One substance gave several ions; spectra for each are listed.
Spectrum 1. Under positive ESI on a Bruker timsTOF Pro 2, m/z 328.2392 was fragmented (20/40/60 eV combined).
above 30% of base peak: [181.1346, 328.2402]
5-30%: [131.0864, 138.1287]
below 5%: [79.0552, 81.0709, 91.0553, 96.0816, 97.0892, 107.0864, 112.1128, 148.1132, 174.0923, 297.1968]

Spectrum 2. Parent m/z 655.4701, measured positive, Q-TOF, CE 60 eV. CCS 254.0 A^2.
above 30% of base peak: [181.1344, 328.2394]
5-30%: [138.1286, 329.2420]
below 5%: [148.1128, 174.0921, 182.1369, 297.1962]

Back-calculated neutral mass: 327.2319 from 328.2392 as [M+H]+; 327.2314 from 655.4701 as [2M+H]+.
Question: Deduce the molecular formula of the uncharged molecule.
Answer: C20H29N3O
Question: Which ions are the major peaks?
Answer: from the [M+H]+ precursor, 181.1346 C10H17N2O+; 174.0923 C11H12NO+; 138.1287 C9H16N+; 131.0864 C10H11+; 79.0552 C6H7+
Question: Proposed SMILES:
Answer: CN1C2CCCC1CC(NC(=O)N1CCc3ccccc3CC1)C2
Question: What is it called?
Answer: N-{9-methyl-9-azabicyclo[3.3.1]nonan-3-yl}-2,3,4,5-tetrahydro-1H-3-benzazepine-3-carboxamide
